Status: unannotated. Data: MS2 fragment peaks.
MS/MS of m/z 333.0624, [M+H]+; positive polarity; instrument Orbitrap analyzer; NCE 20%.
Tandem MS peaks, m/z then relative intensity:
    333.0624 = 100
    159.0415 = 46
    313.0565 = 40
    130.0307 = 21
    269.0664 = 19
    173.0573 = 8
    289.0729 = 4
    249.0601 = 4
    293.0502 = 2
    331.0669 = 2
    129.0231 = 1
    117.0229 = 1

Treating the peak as [M+H]+ leaves a neutral of 333.0624 - 1.0073 = 332.0551 Da.
Accurate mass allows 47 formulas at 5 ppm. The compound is C12H11F3N4O2S (-1.1 ppm, 8 rings plus double bonds).
Explaining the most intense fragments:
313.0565 C12H11F2N4O2S+, loss of hydrogen fluoride (FH)
289.0729 C11H12F3N4S+, loss of carbon dioxide (CO2)
269.0664 C11H11F2N4S+, loss of CHFO2
249.0601 C11H10FN4S+, loss of CH2F2O2
159.0415 C8H6F3+, loss of C4H6N4O2S
Possible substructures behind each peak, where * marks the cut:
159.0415 *Cc1cccc(C(F)(F)F)c1
In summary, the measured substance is COC(=O)Nc1nc(SCc2cccc(C(F)(F)F)c2)n[nH]1, of composition C12H11F3N4O2S.
